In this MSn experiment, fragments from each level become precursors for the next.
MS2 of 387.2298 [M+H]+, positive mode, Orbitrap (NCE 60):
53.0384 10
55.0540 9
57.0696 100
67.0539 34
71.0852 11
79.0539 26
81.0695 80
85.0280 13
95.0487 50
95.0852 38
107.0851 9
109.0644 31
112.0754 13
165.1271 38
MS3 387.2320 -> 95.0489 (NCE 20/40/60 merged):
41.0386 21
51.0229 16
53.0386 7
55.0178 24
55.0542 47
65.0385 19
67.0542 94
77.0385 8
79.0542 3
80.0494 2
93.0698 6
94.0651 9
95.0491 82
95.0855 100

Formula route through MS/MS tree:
C19H35N2O4S+ -(C13H28N2O3S)-> C6H7O+
Molecular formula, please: C19H34N2O4S
Annotated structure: CC(C)(C)CCC1(O)CC(C(=O)N2CCOC3(CCS(=N)(=O)CC3)C2)C1
